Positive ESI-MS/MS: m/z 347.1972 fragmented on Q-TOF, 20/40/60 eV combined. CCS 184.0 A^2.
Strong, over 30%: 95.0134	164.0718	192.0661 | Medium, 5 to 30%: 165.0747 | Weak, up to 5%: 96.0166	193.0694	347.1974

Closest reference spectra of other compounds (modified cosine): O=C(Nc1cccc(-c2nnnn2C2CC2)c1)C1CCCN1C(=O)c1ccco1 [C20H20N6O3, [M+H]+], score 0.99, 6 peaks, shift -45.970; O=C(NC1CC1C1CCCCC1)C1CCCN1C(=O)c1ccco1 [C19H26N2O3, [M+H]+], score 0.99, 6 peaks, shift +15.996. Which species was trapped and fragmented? [M+H]+. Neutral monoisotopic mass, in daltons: 346.1893. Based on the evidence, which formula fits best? C19H26N2O4. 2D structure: C1CCN(C(=O)c2ccco2)C1C(=O)NC1CC(OCC)C12CCC2.
